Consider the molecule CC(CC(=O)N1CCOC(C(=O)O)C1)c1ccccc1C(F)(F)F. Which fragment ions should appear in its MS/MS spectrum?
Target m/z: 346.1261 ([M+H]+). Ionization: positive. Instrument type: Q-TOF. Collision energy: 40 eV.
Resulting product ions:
{86.0609, 0.340}
{129.0708, 0.211}
{130.0510, 0.425}
{131.0503, 0.217}
{132.0665, 0.253}
{147.0615, 0.262}
{153.0524, 0.656}
{159.0426, 0.454}
{173.0574, 0.297}
{220.1143, 0.182}
{306.1125, 0.341}
{326.1210, 1.000}
